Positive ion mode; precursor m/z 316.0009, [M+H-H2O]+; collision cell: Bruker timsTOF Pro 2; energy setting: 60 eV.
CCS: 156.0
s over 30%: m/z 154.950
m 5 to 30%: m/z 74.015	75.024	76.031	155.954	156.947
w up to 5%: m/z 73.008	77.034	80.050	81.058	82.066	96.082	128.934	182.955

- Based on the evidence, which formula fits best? C12H16BrNO3S
- Candidate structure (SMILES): CN(CC1(CO)CC1)S(=O)(=O)c1cccc(Br)c1
